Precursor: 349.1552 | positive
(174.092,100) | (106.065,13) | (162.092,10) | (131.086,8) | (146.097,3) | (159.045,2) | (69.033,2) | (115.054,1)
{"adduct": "[M+H]+", "candidate_formulas": "C21H20N2O3 (+1.5 ppm), C19H22F2N2S (+2.1 ppm), C11H18F2N8O3 (+2.7 ppm), C11H26FN2O7P (+5.0 ppm); 69 CHNOPSFCl formulas within 10 ppm", "formula": "C21H20N2O3", "precursor_ion": "C21H21N2O3+", "fragments": "174.092 C11H12NO+, 162.092 C10H12NO+, 131.086 C10H11+, 106.065 C7H8N+", "groups": "amide, lactam, benzene ring", "smiles": "O=C(NCc1ccc(N2CCCC2=O)cc1)C1=Cc2ccccc2OC1", "name": "N-{[4-(2-oxopyrrolidin-1-yl)phenyl]methyl}-2H-chromene-3-carboxamide", "instrument": "Bruker timsTOF Pro 2", "collision_energy": "40 eV", "ccs": "190.1"}
